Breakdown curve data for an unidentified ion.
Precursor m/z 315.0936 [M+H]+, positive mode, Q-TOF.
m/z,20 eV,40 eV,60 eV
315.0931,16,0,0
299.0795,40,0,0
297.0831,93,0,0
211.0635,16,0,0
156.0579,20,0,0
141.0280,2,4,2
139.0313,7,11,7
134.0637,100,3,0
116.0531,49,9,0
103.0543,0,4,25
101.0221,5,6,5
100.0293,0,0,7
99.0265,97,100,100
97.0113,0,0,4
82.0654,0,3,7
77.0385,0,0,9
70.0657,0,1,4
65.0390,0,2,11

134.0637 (C5H12NOS+) rules the low-energy spectrum, and 99.0265 (C5H7S+) rules the high-energy one.
Fragments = 297.0831 C14H18ClN2OS+, 211.0635 C10H12ClN2O+, 156.0579 C8H11ClN+, 139.0313 C8H8Cl+, 134.0637 C5H12NOS+, 116.0531 C5H10NS+, 103.0543 C8H7+, 99.0265 C5H7S+
Formula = C14H19ClN2O2S
Smiles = O=C(NCCc1ccccc1Cl)NCC1(O)CCSC1
